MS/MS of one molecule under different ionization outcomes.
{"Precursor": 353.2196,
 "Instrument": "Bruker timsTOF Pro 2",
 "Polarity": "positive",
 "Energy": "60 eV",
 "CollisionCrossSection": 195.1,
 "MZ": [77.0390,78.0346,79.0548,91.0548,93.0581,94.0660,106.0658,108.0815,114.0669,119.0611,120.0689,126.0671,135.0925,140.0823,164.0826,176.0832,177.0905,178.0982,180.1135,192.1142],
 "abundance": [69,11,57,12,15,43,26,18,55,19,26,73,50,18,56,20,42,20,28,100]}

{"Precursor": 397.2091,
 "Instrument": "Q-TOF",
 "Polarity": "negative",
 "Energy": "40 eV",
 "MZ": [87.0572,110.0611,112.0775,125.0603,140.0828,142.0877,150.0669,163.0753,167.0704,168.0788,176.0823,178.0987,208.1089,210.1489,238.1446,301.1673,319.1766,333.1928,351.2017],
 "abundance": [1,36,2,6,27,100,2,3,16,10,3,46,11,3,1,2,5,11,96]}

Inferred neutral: 352.2123 from 353.2196 as [M+H]+; 352.2109 from 397.2091 as [M+HCOO]-
- Empirical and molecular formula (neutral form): C17H28N4O4
- Which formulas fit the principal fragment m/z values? from the [M+HCOO]- precursor, 351.2017 C17H27N4O4-, 178.0987 C9H12N3O-, 142.0877 C7H12NO2-, 140.0828 C6H10N3O-, 110.0611 C6H8NO-
- Give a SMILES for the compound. COCC1(CC(=O)NCC2CC(c3nn(C)c(=O)n3C)CC2O)CC1
